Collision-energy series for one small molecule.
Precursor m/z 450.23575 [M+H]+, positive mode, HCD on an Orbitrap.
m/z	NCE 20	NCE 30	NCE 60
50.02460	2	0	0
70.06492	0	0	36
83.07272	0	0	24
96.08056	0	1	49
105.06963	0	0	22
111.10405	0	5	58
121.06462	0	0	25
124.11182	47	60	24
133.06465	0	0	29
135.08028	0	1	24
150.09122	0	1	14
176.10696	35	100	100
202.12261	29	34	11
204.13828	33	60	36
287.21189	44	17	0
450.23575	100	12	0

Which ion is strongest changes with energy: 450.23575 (C24H31F3N3O2+) at the low end, 176.10696 (C11H14NO+) at the high end.
Fragments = 287.21189 C18H27N2O+, 204.13828 C13H18NO+, 202.12261 C13H16NO+, 176.10696 C11H14NO+, 150.09122 C9H12NO+, 135.08028 C9H11O+, 133.06465 C9H9O+, 124.11182 C8H14N+
Formula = C24H30F3N3O2
Smiles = O(c1ccc(C(F)(F)F)cn1)C1CCN(C2CCN(CCOc3ccccc3)CC2)CC1
Name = 1'-(2-phenoxyethyl)-4-{[5-(trifluoromethyl)pyridin-2-yl]oxy}-1,4'-bipiperidine
